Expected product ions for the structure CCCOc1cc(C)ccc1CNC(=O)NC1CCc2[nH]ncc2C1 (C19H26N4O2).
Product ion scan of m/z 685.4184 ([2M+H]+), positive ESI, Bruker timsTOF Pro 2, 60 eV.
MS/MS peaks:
Big peaks, >30% | 121.0651	135.0811	163.1127	164.0828
Mid-size peaks, 5-30% | 122.0737	135.1219
